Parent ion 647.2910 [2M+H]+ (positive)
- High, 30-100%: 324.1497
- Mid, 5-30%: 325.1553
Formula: C14H21N5O2S
Instrument: Bruker timsTOF Pro 2
Collision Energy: 20 eV
Ccs: 258.0
